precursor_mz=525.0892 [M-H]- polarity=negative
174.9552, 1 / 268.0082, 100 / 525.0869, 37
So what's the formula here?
C24H17ClF2N6O4
Name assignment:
Mycro3
Please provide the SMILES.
CCOC(=O)c1cnn(-c2ccccc2)c1NC(=O)c1cc2nc(-c3ccco3)cc(C(F)(F)Cl)n2n1
MS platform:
Orbitrap ID-X
Which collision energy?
NCE 20/30/60 merged
